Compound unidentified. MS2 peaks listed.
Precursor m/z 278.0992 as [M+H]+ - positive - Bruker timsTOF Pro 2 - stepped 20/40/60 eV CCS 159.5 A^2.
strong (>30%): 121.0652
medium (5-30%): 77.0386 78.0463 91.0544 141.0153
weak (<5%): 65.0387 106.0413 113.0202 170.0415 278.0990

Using [M+H]+, the arithmetic 278.0992 - 1.0073 gives 277.0919 Da for M.
formula_candidates=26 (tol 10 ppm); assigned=C15H13F2NO2; error=+1.8 ppm; rdbe=9
Assign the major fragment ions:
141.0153 C7H3F2O+, loss of C8H11NO
121.0652 C8H9O+, loss of C7H5F2NO
106.0413 C7H6O+, loss of C8H8F2NO
91.0544 C7H7+, loss of C8H7F2NO2; benzyl/tropylium
78.0463 C6H6+, loss of C9H8F2NO2
77.0386 C6H5+, loss of C9H9F2NO2; phenyl
65.0387 C5H5+, loss of C10H9F2NO2
Which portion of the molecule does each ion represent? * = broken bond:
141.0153 *C(=O)c1cc(F)ccc1F
121.0652 *Cc1cccc(OC)c1
106.0413 *c1cccc(OC)c1
91.0544 *Cc1cccc(*)c1
Annotated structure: 2,5-difluoro-N-[(3-methoxyphenyl)methyl]benzamide (C15H13F2NO2), Fc1ccc(F)cc1C(=O)NCc1cccc(OC)c1
